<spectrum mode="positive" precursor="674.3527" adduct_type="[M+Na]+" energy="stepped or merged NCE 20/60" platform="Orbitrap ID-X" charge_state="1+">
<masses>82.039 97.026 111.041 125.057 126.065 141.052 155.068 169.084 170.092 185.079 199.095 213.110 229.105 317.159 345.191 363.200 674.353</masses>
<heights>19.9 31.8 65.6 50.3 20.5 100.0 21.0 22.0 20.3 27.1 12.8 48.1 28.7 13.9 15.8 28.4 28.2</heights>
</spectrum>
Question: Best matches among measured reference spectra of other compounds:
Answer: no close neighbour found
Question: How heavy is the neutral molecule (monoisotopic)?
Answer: 651.3619
Question: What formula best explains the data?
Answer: C34H53NO11
Question: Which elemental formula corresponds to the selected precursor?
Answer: C34H53NNaO11+
Question: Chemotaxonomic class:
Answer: Phenanthrenes and derivatives
Question: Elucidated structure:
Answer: C=CCN1CCC23c4c5ccc(O)c4OC2C(OCCOCCOCCOCCOCCOCCOCCOC)CCC3(O)C1C5
Question: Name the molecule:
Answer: Naloxegol
